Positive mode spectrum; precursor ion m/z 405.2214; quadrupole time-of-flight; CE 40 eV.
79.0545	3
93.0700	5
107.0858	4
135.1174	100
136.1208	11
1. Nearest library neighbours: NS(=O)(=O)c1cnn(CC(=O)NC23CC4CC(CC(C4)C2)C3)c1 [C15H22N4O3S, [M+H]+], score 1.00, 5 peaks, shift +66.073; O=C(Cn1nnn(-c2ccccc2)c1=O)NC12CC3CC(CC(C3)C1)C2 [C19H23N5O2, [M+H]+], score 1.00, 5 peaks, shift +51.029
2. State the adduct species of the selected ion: [M+H]+
3. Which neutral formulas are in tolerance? C11H29FN8O7 (-0.5 ppm), C22H32N2O3S (+1.9 ppm), C16H33N6O2PS (+4.4 ppm), C14H33FN4O6S (+9.0 ppm); 84 CHNOPSFCl formulas within 10 ppm
4. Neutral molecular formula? C22H32N2O3S
5. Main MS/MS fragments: 135.1174 C10H15+, 107.0858 C8H11+, 93.0700 C7H9+
6. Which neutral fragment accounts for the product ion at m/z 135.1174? C12H18N2O3S
7. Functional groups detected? methoxy; tertiary amine; sulfonamide; benzene ring; piperazine
8. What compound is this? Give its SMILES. COc1ccc(C)cc1S(=O)(=O)N1CCN(C23CC4CC(CC(C4)C2)C3)CC1
